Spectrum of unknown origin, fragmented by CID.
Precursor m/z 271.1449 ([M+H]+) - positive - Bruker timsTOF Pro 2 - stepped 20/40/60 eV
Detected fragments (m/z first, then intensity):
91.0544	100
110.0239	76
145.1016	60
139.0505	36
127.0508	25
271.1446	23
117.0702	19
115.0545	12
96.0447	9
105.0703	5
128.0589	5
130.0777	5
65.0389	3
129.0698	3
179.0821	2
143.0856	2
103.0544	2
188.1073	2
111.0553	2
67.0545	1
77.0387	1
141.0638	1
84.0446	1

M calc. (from [M+H]+): 271.1449 - 1.0073 = 270.1376 Da
Candidates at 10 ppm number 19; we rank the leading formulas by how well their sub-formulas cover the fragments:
C16H18N2O2 +2.9 ppm, 100%
C13H19FN2O3 -1.3 ppm, 95%
C13H22N2O2S -9.5 ppm, 95%
C16H18N2O2 accounts for the largest share of fragment intensity and is selected (+2.9 ppm, RDBE 9).
Peak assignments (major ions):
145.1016 C11H13+, loss of C5H6N2O2
139.0505 C6H7N2O2+, loss of C10H12
127.0508 C5H7N2O2+, loss of C11H12
117.0702 C9H9+, loss of C7H10N2O2
115.0545 C9H7+, loss of C7H12N2O2
110.0239 C5H4NO2+, loss of C11H15N
91.0544 C7H7+, loss of C9H12N2O2; benzyl/tropylium
Compound: Cc1cc(C(=O)N2CCCC2Cc2ccccc2)no1; Formula: C16H18N2O2
